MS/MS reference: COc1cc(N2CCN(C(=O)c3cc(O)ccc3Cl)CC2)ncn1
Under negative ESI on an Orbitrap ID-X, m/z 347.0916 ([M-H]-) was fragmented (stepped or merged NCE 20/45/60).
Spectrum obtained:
dominant: 347.092 [C16H16ClN4O3-]. intermediate: 41.998 [CNO-], 136.051 [C6H6N3O-], 159.032, 162.067 [C8H8N3O-]. minor: 109.028, 124.051 [C5H6N3O-], 150.067 [C7H8N3O-], 160.040 [C9H6NO2-], 196.017 [C9H7ClNO2-].
